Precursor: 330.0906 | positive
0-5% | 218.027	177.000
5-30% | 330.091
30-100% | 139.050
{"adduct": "[M+H-H2O]+", "formula": "C16H17N3O4S", "precursor_ion": "C16H16N3O3S+", "smiles": "c1coc(-c2ccc(C(O)CNC(=O)c3cn(C)nc3OC)s2)c1", "instrument": "Orbitrap ID-X", "collision_energy": "15% (normalized)"}
